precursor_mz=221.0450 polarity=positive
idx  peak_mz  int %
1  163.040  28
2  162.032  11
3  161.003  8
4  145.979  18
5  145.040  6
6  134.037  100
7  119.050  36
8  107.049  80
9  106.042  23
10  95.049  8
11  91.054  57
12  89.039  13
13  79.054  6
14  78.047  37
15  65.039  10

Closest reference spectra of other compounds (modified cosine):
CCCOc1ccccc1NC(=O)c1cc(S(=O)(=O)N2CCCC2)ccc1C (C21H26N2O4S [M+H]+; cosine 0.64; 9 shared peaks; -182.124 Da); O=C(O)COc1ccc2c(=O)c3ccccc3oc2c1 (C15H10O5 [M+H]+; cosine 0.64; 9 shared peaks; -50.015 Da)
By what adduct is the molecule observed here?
[M+H]+
State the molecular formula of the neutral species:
C11H8O5
Formula, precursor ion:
C11H9O5+
2D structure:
O=C(O)COc1ccc2ccc(=O)oc2c1
MS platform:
Orbitrap ID-X
Which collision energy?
NCE 60%
